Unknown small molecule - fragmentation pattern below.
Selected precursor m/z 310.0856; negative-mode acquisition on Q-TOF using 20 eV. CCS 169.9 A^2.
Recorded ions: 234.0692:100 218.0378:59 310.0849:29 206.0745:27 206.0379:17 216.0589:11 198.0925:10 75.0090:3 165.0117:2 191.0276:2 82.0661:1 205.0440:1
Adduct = [M-H]-
Formula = C15H18ClNO4
Smiles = COCC1(C(=O)O)CCCN1C(=O)c1cccc(Cl)c1C
